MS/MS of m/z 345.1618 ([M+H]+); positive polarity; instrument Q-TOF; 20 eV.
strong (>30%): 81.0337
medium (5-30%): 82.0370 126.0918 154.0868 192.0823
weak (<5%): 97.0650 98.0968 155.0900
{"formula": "C19H21FN2O3", "smiles": "O=C(NCC(=O)N(Cc1ccco1)c1ccc(F)cc1)C1CCCC1"}
